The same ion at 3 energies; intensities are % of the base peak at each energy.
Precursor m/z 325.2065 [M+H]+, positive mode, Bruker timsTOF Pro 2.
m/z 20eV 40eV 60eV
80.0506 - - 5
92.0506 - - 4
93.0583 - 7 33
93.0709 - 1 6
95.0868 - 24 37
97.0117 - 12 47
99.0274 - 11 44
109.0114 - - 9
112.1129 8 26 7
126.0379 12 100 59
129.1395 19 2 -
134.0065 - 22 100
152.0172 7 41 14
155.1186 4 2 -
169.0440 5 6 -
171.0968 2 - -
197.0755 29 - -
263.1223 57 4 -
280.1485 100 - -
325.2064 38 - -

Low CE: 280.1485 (C14H22N3OS+) most intense. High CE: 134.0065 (C7H4NS+) most intense.
formula	C16H28N4OS
smiles	CN(C)C(CNC(=O)NCC1(N)CCCCC1)c1cccs1
